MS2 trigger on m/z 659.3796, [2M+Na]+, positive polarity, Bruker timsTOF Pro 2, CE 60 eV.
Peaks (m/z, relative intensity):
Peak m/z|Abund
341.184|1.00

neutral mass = 318.1943
formula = C18H26N2O3
